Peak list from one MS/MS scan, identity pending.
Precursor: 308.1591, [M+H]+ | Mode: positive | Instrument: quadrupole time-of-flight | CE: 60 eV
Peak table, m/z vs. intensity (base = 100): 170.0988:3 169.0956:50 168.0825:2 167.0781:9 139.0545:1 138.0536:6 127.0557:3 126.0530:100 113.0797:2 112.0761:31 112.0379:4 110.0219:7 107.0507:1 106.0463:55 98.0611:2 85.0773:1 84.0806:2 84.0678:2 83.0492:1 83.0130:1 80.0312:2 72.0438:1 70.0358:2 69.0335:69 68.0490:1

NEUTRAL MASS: 307.1508
PRECURSOR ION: C13H21F3N3O2+
FRAGMENTS: 169.0956 C6H12F3N2+; 167.0781 C6H10F3N2+; 138.0536 C5H7F3N+; 126.0530 C4H7F3N+; 112.0761 C6H10NO+; 110.0219 C3H3F3N+; 106.0463 C4H6F2N+; 69.0335 C4H5O+
FORMULA: C13H20F3N3O2
RDBE: 4
GROUPS: amide; lactam; tertiary amine; piperazine; trifluoromethyl
SMILES: CC1CC(=O)NC(C(=O)N2CCN(CC(F)(F)F)CC2)C1
NAME: (4S,6S)-4-methyl-6-[4-(2,2,2-trifluoroethyl)piperazine-1-carbonyl]piperidin-2-one
